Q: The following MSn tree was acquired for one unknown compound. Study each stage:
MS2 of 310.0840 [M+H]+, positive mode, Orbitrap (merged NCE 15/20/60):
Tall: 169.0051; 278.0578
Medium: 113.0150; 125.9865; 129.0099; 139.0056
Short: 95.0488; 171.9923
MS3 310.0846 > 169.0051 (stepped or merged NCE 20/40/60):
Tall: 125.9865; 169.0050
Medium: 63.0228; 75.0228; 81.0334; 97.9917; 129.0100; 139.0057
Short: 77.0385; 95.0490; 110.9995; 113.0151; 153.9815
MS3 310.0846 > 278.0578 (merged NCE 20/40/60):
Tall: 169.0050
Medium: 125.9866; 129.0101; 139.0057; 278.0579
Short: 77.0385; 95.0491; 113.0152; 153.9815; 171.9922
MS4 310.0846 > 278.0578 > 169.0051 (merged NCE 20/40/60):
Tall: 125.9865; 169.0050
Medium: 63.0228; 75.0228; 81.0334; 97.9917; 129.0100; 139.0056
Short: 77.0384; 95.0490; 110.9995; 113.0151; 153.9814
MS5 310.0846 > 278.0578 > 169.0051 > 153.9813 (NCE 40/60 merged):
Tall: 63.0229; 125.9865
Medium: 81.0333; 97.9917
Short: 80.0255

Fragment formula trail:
C15H17ClNO4+ -(C7H11NO2)-> C8H6ClO2+
C15H17ClNO4+ -(CH4O)-> C14H13ClNO3+ -(C6H7NO)-> C8H6ClO2+ -(CH3)-> C7H3ClO2+
Formula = C15H16ClNO4
Smiles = COc1ccc(Cl)cc1C(=O)NCC(OC)c1ccco1
